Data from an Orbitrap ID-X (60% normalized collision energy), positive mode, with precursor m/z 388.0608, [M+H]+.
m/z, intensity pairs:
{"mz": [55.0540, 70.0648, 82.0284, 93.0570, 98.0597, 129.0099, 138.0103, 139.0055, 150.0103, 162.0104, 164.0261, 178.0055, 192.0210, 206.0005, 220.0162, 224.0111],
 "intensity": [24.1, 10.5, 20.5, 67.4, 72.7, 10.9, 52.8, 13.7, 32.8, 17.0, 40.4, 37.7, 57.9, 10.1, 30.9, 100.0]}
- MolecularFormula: C19H15Cl2N3O2
- Formula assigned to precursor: C19H16Cl2N3O2+
- Which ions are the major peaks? 164.0261 C9H7ClN+; 138.0103 C7H5ClN+; 93.0570 C6H7N+
